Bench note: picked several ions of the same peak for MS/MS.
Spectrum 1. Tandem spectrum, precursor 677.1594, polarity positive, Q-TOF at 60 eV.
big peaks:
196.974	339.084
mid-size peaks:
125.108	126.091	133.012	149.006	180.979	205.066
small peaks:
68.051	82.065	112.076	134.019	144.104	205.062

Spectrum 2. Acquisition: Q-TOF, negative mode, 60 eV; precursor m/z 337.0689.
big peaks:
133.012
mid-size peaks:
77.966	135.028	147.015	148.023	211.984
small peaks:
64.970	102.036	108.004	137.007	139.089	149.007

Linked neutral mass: 338.0761 from 677.1594 as [2M+H]+, 338.0762 from 337.0689 as [M-H]-
Q: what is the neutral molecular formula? C15H18N2O3S2. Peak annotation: from the [2M+H]+ precursor, 196.974 C8H5O2S2+, 133.012 C8H5S+, 126.091 C7H12NO+, 125.108 C7H13N2+. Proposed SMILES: CN1CCC(CNS(=O)(=O)c2csc3ccccc23)CC1=O.
